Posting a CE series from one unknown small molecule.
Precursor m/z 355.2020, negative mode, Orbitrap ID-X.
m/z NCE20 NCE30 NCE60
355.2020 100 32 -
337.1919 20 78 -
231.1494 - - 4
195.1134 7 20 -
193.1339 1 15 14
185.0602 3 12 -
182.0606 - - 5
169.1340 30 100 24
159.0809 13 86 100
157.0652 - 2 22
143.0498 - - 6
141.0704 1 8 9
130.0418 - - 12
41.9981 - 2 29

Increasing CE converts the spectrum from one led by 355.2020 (C21H27N2O3-) to one led by 159.0809 (C11H11O-).
Fragmented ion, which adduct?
[M-H]-
Which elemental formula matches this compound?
C21H28N2O3
Elucidated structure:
c1cccc2c1OCCC21CC1C(=O)NC1(C(N)=O)CCC(C)(C)CC1
